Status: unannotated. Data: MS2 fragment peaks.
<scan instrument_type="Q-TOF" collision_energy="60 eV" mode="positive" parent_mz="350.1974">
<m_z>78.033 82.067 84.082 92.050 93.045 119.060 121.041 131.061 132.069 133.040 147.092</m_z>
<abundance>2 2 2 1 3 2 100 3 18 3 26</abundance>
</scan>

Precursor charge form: [M+H]+
What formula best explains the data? C20H23N5O
Structure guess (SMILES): CCc1nc2ccccc2n1C1CCN(C(=O)Nc2ccncc2)CC1
Best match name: 4-(2-ethyl-1H-1,3-benzodiazol-1-yl)-N-(pyridin-4-yl)piperidine-1-carboxamide
